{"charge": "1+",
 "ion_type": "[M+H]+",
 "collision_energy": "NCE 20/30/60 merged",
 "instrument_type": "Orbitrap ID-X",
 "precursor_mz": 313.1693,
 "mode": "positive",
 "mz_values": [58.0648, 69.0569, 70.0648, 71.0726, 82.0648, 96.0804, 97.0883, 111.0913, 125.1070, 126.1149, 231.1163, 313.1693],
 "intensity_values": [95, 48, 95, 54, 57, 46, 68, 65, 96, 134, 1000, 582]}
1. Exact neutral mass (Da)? 312.1620
2. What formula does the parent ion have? C14H25N4O2S+
3. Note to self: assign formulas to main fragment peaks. 231.1163 C10H19N2O2S+; 126.1149 C7H14N2+; 125.1070 C7H13N2+; 111.0913 C6H11N2+; 97.0883 C6H11N+; 82.0648 C5H8N+; 70.0648 C4H8N+; 58.0648 C3H8N+
4. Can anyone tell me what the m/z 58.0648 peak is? C3H8N+
5. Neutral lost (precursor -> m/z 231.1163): C4H6N2
6. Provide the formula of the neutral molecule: C14H24N4O2S
7. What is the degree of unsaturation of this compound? 5
8. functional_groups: tertiary amine; sulfonamide; pyrazole
9. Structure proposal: Cc1cnn(CCN2CCCN(S(=O)(=O)C3CC3)CC2)c1
